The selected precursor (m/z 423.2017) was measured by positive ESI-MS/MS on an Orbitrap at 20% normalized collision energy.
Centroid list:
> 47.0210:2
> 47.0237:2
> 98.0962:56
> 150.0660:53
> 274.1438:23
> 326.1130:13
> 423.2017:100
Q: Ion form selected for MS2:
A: [M+H]+
Q: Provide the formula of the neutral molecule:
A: C23H26N4O4
Q: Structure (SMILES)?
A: Cc1cn2nc(OCC3CCN(C(=O)CC4COc5ccccc5O4)CC3)ccc2n1
